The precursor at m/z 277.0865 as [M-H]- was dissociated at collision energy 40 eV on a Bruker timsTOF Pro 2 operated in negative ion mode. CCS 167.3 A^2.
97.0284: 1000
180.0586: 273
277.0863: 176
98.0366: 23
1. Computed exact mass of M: 278.0934
2. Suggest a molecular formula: C13H15ClN4O
3. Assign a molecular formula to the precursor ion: C13H14ClN4O-
4. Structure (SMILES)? O=c1nc(CN2CCCCc3c(Cl)cccc32)[nH][nH]1
